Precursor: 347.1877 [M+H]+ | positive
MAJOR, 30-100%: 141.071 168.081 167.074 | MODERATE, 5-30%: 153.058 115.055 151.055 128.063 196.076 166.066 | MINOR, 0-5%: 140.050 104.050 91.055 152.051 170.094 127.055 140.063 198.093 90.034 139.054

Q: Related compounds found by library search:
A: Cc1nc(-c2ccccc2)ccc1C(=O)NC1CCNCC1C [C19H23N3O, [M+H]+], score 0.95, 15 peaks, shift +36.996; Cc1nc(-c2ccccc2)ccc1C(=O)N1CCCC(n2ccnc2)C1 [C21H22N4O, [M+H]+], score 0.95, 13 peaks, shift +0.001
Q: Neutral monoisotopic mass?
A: 346.1794
Q: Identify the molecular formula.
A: C21H22N4O
Q: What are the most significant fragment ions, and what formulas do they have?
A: 168.081 C12H10N+, 167.074 C12H9N+, 153.058 C11H7N+
Q: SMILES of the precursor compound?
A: Cc1nc(-c2ccccc2)ccc1C(=O)N1CCCC(n2cccn2)C1
Q: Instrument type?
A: Bruker timsTOF Pro 2
Q: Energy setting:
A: 60 eV
Q: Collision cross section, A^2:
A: 184.2
